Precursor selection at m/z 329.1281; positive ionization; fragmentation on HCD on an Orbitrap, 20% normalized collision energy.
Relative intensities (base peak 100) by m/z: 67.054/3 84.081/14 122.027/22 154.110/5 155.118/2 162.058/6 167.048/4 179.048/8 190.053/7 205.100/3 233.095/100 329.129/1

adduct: [M+H]+
formula: C13H20N4O4S
smiles: CN(CC(=O)N1CCCC(Oc2cccnn2)C1)S(C)(=O)=O
